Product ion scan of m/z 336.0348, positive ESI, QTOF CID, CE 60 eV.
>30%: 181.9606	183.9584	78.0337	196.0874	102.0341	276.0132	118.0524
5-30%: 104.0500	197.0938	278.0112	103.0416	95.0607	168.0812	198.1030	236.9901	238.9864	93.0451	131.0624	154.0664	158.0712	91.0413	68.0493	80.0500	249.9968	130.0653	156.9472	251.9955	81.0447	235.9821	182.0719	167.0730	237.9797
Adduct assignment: [M+H]+. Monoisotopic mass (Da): 335.0269. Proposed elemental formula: C14H14BrN3O2. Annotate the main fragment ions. 276.0132 C12H11BrN3+, 249.9968 C10H9BrN3+, 235.9821 C9H7BrN3+, 198.1030 C12H12N3+, 196.0874 C12H10N3+, 182.0719 C11H8N3+, 158.0712 C9H8N3+, 93.0451 C5H5N2+. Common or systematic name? methyl 3-(2-bromophenyl)-5H,6H,7H,8H-[1,2,4]triazolo[4,3-a]pyridine-6-carboxylate. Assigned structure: COC(=O)C1CCc2nnc(-c3ccccc3Br)n2C1.
